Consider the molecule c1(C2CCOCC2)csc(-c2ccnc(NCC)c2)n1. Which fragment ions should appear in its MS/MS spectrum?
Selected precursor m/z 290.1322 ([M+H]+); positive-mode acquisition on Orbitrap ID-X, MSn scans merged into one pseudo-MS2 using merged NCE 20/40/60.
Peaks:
[290.1323,999]  [262.1008,107]  [232.0903,91]  [218.0746,82]  [205.0667,99]  [204.0589,208]  [187.0324,66]  [120.0553,43]
